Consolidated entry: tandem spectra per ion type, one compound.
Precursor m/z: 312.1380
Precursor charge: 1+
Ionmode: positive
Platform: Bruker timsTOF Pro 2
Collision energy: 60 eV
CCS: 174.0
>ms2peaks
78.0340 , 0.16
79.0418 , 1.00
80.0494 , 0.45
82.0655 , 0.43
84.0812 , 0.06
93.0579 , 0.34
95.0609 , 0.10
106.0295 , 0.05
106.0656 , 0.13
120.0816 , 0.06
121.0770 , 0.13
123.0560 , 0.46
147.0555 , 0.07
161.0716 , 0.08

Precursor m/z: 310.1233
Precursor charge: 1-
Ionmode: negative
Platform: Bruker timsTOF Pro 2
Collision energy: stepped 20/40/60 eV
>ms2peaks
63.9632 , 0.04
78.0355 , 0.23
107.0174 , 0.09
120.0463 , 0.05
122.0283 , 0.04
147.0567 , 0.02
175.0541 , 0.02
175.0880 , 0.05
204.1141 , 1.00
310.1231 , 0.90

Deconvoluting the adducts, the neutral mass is 311.1307 from 312.1380 as [M+H]+, 311.1306 from 310.1233 as [M-H]-.
What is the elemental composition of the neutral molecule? C14H21N3O3S. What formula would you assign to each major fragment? from the [M-H]- precursor, 204.1141 C11H14N3O-, 175.0880 C10H11N2O-, 120.0463 C7H6NO-, 107.0174 C3H7O2S-, 78.0355 C5H4N-. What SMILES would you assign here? CCCS(=O)(=O)N1CCC(NC(=O)c2ccncc2)CC1.
